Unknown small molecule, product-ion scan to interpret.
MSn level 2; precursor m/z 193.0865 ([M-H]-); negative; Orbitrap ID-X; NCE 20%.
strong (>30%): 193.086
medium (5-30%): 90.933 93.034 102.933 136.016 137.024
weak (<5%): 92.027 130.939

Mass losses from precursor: C4H8 (butene) to 137.024. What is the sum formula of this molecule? C11H14O3. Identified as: Butyl 4-hydroxybenzoate. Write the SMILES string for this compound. CCCCOC(=O)c1ccc(O)cc1.
